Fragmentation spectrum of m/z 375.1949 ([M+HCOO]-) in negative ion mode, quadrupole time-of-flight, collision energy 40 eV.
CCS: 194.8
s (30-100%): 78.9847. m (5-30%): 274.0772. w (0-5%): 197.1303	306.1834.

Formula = C16H30N2O3S
Precursor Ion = C17H31N2O5S-
Smiles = CC(C)C1CCC(CNC(=O)N2CCC(S(C)(=O)=O)C2)CC1
